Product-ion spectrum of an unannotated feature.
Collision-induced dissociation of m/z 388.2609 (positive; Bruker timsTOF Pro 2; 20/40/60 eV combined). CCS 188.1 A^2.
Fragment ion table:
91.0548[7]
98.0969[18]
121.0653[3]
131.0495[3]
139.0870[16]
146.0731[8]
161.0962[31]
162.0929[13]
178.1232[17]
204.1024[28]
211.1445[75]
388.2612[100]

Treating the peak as [M+H]+ leaves a neutral of 388.2609 - 1.0073 = 387.2536 Da.
A 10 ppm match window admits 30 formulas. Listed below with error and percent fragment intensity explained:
C15H33N9OS +1.9 ppm, 93%
C22H33N3O3 +3.7 ppm, 94%
C16H34N7O2P +6.4 ppm, 86%
C15H30FN9O2 +7.7 ppm, 86%
Coverage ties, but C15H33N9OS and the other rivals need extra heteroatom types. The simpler C22H33N3O3 is right (+3.7 ppm; RDBE 8).
Explained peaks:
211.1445 C11H19N2O2+, loss of C11H15NO
204.1024 C12H14NO2+, loss of C10H20N2O
178.1232 C11H16NO+, loss of C11H18N2O2
161.0962 C11H13O+, loss of C11H21N3O2
98.0969 C6H12N+, loss of C16H22N2O3
Interpreted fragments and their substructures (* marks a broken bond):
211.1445 *C(=O)NC1CCN(CC2CCOC2)CC1
204.1024 *C(=O)N1CCc2cccc(OC)c2CC1
178.1232 *N1CCc2cccc(OC)c2CC1
161.0962 *CCc1cccc(OC)c1CC*
Answer: C22H33N3O3, COc1cccc2c1CCN(C(=O)NC1CCN(CC3CCOC3)CC1)CC2
